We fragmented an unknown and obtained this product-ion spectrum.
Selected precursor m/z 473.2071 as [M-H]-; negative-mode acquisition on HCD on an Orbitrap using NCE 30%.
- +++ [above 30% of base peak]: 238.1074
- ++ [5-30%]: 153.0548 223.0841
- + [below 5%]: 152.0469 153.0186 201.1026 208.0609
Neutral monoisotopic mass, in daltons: 474.2155
Precursor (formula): C28H29N2O5-
Fragmentation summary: 238.1074 C12H16NO4-, 223.0841 C11H13NO4-, 153.0548 C8H9O3-
Give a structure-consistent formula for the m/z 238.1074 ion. C12H16NO4-
From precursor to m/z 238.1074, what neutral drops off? C16H13NO
Empirical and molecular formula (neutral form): C28H30N2O5
Anyone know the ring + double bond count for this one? 15
Which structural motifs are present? amide, methoxy, benzene ring, indole
Can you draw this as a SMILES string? CCN(C(=O)c1cc(OC)c(OC)c(OC)c1)C(c1ccc(OC)cc1)c1c[nH]c2ccccc12
